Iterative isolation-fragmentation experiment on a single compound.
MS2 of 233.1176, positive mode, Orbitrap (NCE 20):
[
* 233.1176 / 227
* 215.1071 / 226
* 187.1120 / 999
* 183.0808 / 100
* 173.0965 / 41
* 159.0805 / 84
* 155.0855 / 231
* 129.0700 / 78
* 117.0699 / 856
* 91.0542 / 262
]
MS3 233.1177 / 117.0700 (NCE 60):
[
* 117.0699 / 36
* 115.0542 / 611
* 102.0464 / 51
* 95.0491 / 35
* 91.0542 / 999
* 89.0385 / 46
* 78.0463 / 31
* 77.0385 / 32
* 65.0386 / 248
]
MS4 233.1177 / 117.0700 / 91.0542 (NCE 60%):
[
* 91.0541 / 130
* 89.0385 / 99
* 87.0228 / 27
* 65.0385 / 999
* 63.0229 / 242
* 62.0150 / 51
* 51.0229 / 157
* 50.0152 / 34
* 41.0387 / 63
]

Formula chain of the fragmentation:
C14H17O3+, minus C5H8O3 gives C9H9+, minus C2H2 gives C7H7+
Q: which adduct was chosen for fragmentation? [M+H]+
Which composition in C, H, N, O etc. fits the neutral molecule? C14H16O3
Which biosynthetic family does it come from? Shikimates and Phenylpropanoids; Styrylpyrones; Kavalactones and derivatives
Name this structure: Dihydrokavain
Proposed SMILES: COC1=CC(=O)OC(CCc2ccccc2)C1
What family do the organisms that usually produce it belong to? Piperaceae
